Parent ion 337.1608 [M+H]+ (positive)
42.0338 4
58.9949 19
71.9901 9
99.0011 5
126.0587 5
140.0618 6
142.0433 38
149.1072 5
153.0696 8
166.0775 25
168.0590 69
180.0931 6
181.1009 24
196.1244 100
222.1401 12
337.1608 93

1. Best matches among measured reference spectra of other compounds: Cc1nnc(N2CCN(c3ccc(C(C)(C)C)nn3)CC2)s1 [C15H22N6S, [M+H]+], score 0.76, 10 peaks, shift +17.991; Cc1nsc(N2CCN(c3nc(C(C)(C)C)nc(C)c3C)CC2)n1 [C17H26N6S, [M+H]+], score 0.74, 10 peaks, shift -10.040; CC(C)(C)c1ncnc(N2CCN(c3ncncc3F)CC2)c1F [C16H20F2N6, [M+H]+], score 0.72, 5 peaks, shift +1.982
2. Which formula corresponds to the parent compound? C15H21FN6S
3. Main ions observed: 222.1401 C12H17FN3+; 196.1244 C10H15FN3+; 168.0590 C7H10N3S+; 166.0775 C8H9FN3+; 142.0433 C5H8N3S+
4. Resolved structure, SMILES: Cc1nnc(N2CCN(c3ncnc(C(C)(C)C)c3F)CC2)s1
5. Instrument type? Orbitrap ID-X, MSn scans merged into one pseudo-MS2
6. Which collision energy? NCE 20/40/45/60 merged
